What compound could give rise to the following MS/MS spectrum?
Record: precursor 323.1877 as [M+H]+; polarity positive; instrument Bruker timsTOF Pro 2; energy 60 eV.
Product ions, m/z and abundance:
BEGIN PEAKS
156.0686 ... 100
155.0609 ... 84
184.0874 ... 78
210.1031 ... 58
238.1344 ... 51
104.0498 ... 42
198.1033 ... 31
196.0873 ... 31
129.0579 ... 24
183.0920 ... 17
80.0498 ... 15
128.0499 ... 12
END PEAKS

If [M+H]+ is correct, the neutral compound is 323.1877 - 1.0073 = 322.1804 Da.
The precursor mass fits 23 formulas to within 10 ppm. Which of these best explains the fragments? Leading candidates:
C9H23FN10S -2.4 ppm, 64%
C19H22N4O +3.3 ppm, 100%
C9H20F2N10O +4.5 ppm, 90%
C12H19FN10 +8.1 ppm, 94%
Formula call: C19H22N4O | +3.3 ppm | RDBE 11
Here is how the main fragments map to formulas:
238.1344 C15H16N3+, loss of C4H7NO
210.1031 C13H12N3+, loss of C6H11NO
198.1033 C12H12N3+, loss of C7H11NO
184.0874 C11H10N3+, loss of C8H13NO
156.0686 C10H8N2+, loss of C9H15N2O
155.0609 C10H7N2+, loss of C9H16N2O
104.0498 C7H6N+, loss of C12H17N3O
Final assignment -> N-cyclopropyl-1-(2-phenylpyrimidin-4-yl)piperidine-3-carboxamide, C19H22N4O, O=C(NC1CC1)C1CCCN(c2ccnc(-c3ccccc3)n2)C1
